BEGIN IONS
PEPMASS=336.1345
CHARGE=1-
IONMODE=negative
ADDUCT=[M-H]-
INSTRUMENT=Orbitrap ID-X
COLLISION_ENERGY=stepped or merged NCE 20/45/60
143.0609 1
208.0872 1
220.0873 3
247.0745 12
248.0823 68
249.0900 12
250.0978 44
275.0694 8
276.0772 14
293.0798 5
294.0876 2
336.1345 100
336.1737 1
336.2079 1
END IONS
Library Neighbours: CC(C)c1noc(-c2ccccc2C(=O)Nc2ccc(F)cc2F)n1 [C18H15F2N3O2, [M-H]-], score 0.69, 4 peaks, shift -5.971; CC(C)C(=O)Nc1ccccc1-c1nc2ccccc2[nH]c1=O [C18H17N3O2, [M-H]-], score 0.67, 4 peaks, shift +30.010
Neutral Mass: 337.1426
Formula: C19H19N3O3
Precursor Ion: C19H18N3O3-
Smiles: Cc1ccc2c(Nc3ccc(O)cc3)c(C(=O)OC(C)C)cnc2n1
Name: PROPAN-2-YL 4-[(4-HYDROXYPHENYL)AMINO]-7-METHYL-1,8-NAPHTHYRIDINE-3-CARBOXYLATE
